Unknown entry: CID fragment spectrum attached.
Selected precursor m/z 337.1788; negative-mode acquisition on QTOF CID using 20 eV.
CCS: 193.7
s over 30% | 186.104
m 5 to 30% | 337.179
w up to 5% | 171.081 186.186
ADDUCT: [M-H]-
FORMULA: C18H22N6O
GROUPS: urea; benzene ring; imidazole; pyrazole
SMILES: Cc1ccccc1-c1cc(NC(=O)NCCCn2ccnc2)n(C)n1
